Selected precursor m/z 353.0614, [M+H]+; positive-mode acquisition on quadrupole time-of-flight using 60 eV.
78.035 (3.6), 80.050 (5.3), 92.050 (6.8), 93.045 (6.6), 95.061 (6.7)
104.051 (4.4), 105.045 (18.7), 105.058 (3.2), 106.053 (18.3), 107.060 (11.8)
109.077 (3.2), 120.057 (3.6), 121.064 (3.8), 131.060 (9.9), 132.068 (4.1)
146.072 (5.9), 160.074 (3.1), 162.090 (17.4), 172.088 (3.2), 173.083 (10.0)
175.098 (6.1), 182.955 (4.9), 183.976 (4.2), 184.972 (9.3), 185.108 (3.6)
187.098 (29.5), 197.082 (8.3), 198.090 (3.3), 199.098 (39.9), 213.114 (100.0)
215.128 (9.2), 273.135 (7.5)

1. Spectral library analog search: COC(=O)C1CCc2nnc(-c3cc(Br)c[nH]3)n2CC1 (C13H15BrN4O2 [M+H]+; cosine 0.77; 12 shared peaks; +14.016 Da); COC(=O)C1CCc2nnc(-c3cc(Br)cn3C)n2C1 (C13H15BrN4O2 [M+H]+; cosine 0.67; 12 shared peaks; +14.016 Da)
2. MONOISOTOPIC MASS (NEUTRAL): 352.0535
3. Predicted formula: C14H17BrN4O2
4. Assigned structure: COC(=O)C1CCc2nnc(-c3cc(Br)cn3C)n2CC1
